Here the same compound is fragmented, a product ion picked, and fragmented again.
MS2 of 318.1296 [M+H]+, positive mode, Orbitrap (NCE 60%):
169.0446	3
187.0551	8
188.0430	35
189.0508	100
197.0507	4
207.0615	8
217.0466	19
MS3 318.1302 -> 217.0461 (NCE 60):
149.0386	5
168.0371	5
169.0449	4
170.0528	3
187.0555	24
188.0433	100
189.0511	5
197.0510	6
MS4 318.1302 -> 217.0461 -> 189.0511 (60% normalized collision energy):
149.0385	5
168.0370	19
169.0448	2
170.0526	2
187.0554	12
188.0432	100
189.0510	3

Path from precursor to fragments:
C18H18F2NO2+ -(C5H11NO)-> C13H7F2O+ -(CO)-> C12H7F2+
Question: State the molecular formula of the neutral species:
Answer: C18H17F2NO2
Question: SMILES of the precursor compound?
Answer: O=C(c1cccc(-c2c(F)cccc2F)c1)N1CCCC(O)C1
